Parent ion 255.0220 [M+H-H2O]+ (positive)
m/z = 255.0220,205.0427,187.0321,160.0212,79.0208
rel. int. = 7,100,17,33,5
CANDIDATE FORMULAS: C13H8N2O3S (-1.0 ppm), C8H15Cl2N2O2P (+1.7 ppm), C6H11ClFN4O3P (+4.2 ppm), C13H6ClFN4 (-4.5 ppm), C15H9ClO3 (+4.7 ppm); 24 CHNOPSFCl formulas within 5 ppm
FORMULA: C13H8N2O3S
RDBE: 11
GROUPS: carboxylic acid, benzene ring, thiazole, pyrimidine
SMILES: O=C(O)c1cnc2scc(-c3ccccc3)n2c1=O
INSTRUMENT: Orbitrap ID-X
COLLISION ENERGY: 30% (normalized)
